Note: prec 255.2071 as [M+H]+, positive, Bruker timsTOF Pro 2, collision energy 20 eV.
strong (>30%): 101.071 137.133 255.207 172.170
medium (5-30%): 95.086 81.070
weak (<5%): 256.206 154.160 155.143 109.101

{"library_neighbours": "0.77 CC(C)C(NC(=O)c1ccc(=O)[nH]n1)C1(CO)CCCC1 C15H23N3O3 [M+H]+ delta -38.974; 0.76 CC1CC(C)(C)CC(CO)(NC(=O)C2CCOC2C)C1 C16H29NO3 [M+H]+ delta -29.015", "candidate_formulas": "C14H26N2O2 (+1.6 ppm), C7H23FN8O (+7.6 ppm)", "formula": "C14H26N2O2", "smiles": "CC1CC(C)(C)CC(CO)(NC(=O)NC2CC2)C1"}
